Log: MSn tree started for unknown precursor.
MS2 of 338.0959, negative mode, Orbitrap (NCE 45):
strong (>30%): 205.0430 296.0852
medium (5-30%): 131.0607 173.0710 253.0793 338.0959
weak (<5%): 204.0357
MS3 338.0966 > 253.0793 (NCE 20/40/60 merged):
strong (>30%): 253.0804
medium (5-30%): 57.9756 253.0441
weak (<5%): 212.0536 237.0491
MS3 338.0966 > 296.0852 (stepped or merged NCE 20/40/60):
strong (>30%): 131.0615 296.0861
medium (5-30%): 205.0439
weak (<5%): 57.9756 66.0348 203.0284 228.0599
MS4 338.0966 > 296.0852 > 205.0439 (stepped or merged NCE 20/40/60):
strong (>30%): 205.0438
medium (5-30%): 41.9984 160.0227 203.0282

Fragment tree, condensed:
C18H16N3O2S- -(C3H3NO2)-> C15H13N2S-
C18H16N3O2S- -(C2H2O)-> C16H14N3OS- -(C6H5N)-> C10H9N2OS-
What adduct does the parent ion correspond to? [M-H]-
What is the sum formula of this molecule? C18H17N3O2S
Give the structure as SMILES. CC(=O)Nc1cccc(Oc2nc(C)nc3sc4c(c23)CCC4)c1
What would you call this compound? N-{3-[(2-methyl-6,7-dihydro-5H-cyclopenta[4,5]thieno[2,3-d]pyrimidin-4-yl)oxy]phenyl}acetamide
